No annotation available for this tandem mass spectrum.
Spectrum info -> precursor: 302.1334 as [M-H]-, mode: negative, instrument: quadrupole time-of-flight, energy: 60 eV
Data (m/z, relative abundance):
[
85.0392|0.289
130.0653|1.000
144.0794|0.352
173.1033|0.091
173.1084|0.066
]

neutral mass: 303.1405
fragments: 173.1084 C11H13N2-; 144.0794 C10H10N-; 130.0653 C9H8N-; 85.0392 C3H5N2O-
formula: C16H21N3OS
smiles: Cc1cccc2[nH]cc(CCNC(=O)N3CCSCC3)c12
name: N-[2-(4-methyl-1H-indol-3-yl)ethyl]thiomorpholine-4-carboxamide
